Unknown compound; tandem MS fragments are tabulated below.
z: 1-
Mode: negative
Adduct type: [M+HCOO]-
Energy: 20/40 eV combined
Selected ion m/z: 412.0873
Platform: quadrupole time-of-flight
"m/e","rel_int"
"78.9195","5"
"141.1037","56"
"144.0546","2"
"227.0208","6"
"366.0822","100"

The [M+HCOO]- assignment implies a neutral mass of 412.0873 - 44.9982 = 367.0891 Da.
Elemental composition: C16H22BrN3O2, -1.2 ppm, RDBE 7.
Top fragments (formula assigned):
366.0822 C16H21BrN3O2-, loss of formic acid from the adduct (CH2O2)
227.0208 C9H12BrN2-, loss of C8H11NO4
141.1037 C7H13N2O-, loss of C10H10BrNO3
78.9195 Br-, loss of C17H23N3O4; bromide
Give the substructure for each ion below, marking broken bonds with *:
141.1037 *N1CCCN(C(C)=O)CC1
Formula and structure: C16H22BrN3O2; C1CN(C(C)=O)CCCN1C(=O)NCc1cc(C)ccc1Br
